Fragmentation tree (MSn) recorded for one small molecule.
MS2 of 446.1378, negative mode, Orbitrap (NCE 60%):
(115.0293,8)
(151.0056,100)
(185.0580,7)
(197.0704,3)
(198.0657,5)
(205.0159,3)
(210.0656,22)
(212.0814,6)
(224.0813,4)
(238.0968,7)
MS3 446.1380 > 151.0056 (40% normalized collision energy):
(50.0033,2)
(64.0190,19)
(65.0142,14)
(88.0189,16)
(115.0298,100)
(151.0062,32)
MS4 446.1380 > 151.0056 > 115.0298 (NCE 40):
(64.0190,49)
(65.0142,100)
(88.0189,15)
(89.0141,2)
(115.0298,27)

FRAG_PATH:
C24H21ClN5O2- -(C14H20ClN4O)-> C10HNO-
adduct	[M-H]-
formula	C24H22ClN5O2
smiles	COc1ccc(-c2cc(N3CCC(C(=O)Nc4cc(Cl)ccc4C#N)CC3)ncn2)cc1
name	N-(5-chloro-2-cyanophenyl)-1-(6-(4-methoxyphenyl)pyrimidin-4-yl)piperidine-4-carboxamide
